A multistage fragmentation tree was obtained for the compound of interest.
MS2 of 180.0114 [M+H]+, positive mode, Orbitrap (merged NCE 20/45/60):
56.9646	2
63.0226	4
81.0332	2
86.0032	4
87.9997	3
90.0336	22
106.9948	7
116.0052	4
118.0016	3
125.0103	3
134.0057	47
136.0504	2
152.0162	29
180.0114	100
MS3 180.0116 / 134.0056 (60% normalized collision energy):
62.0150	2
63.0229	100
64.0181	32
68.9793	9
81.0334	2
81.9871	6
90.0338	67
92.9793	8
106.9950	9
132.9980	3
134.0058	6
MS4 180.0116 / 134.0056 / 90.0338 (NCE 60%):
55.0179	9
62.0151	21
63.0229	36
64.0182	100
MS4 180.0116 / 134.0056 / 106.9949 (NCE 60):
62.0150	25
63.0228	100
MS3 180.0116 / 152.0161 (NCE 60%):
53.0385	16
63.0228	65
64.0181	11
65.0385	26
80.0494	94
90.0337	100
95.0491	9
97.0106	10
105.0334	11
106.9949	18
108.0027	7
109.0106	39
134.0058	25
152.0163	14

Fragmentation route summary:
C8H6NO2S+, minus CH2O2 gives C7H4NS+, minus CS gives C6H4N+
C8H6NO2S+, minus CH2O2 gives C7H4NS+, minus CHN gives C6H3S+
C8H6NO2S+, minus CO gives C7H6NOS+
1. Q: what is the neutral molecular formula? C8H5NO2S
2. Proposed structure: O=C(O)c1nc2ccccc2s1
3. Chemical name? Benzothiazole-2-carboxylic acid
